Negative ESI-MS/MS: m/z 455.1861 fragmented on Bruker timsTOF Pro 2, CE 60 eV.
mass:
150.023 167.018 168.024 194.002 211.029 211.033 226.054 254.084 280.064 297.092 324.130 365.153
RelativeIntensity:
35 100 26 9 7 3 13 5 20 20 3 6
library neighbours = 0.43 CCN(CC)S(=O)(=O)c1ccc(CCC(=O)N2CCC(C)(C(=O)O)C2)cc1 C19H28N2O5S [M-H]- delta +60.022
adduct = [M+HCOO]-
formula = C20H30N2O5S
precursor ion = C21H31N2O7S-
fragments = 365.153 C18H25N2O4S-, 280.064 C13H14NO4S-, 226.054 C10H12NO3S-, 167.018 C8H7O2S-, 150.023 C4H8NO3S-
groups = amide, alcohol, sulfonamide, benzene ring, morpholine
smiles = O=C(CCc1ccc(S(=O)(=O)N2CCOCC2)cc1)NC1CCCC1(C)CO
name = N-[2-(hydroxymethyl)-2-methylcyclopentyl]-3-[4-(morpholine-4-sulfonyl)phenyl]propanamide
